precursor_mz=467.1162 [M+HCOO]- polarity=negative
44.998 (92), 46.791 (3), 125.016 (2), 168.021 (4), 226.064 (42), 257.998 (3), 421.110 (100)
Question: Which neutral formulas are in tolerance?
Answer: C19H23ClN4O3S (+0.1 ppm), C12H22F3N4O7P (+0.4 ppm), C14H20F2N6O5S (-0.9 ppm), C17H28ClN2O4PS (-3.8 ppm); 121 CHNOPSFCl formulas within 5 ppm
Question: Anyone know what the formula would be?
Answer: C19H23ClN4O3S
Question: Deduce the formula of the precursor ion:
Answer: C20H24ClN4O5S-
Question: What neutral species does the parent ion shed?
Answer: CH2O2 (formic acid from the adduct) to 421.110
Question: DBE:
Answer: 10
Question: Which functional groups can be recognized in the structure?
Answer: amide, sulfonamide, benzene ring, pyridine, piperazine, aryl chloride
Question: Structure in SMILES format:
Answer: N(CCS(=O)(=O)N1CCN(c2ccccn2)CC1)C(=O)Cc1ccccc1Cl
Question: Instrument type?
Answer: Orbitrap ID-X
Question: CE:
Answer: NCE 15
